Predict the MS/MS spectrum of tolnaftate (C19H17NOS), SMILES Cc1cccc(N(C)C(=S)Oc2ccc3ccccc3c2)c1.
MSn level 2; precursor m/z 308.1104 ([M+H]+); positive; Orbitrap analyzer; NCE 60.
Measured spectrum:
strong, > 30 % | 91.0540 120.0807 123.0261
medium, 5–30 % | 44.9793 65.0384 79.0540 93.0697 109.0647 148.0757 149.0294 164.0530
